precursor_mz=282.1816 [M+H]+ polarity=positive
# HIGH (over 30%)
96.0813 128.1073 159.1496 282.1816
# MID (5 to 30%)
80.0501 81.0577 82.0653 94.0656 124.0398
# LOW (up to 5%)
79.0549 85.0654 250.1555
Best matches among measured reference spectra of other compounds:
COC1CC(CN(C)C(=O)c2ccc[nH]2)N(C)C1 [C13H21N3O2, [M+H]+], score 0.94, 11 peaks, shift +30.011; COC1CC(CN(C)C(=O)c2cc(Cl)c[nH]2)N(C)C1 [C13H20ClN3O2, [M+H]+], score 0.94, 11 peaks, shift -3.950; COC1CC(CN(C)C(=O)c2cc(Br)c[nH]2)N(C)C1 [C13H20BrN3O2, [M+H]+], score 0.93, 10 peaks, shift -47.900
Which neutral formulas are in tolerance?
C14H23N3O3 (+1.4 ppm), C9H24ClN7O (+4.4 ppm), C8H24N7O2P (+5.0 ppm), C14H26ClF2N (+7.6 ppm); 10 CHNOPSFCl formulas within 10 ppm
What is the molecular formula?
C14H23N3O3
Ion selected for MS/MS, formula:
C14H24N3O3+
What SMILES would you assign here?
COC1CC(CN(C)C(=O)Cc2cc(C)on2)N(C)C1
Molecule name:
N-{[(2S,4S)-4-methoxy-1-methylpyrrolidin-2-yl]methyl}-N-methyl-2-(5-methyl-1,2-oxazol-3-yl)acetamide
Which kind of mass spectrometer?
Bruker timsTOF Pro 2
CE:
20/40/60 eV combined
Collision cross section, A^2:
163.0
